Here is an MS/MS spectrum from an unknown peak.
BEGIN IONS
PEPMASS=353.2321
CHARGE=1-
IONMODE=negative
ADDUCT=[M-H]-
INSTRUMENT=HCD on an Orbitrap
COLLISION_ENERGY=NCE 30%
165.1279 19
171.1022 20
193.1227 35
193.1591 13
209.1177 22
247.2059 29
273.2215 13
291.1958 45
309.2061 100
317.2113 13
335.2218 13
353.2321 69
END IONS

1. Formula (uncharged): C20H34O5
2. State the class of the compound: Fatty Acyls / Eicosanoids
3. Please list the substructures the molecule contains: carboxylic acid, alcohol
4. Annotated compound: (Z)-7-[(1R,3R,5S)-3,5-dihydroxy-2-[(E,3S)-3-hydroxyoct-1-enyl]cyclopentyl]hept-5-enoic acid
5. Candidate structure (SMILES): CCCCCC(O)C=CC1C(O)CC(O)C1CC=CCCCC(=O)O
6. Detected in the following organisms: Larix sibirica, Homo sapiens, Allium sativum, Allium cepa, among others
